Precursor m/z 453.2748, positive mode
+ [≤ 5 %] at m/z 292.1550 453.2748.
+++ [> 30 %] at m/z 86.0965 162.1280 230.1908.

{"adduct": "[M+H]+", "neutral_mass": "452.2675", "formula": "C27H36N2O4", "np_class": "Terpenoids > Diterpenoids > Abietane diterpenoids", "groups": "carboxylic acid, amide, aniline nitrogen, benzene ring, piperidine", "smiles": "CCOc1cc(CC(=O)NC(CC(C)C)c2ccccc2N2CCCCC2)ccc1C(=O)O", "name": "Repaglinide", "reported_from": "Salvia regla", "instrument": "Orbitrap ID-X", "collision_energy": "30% (normalized)"}
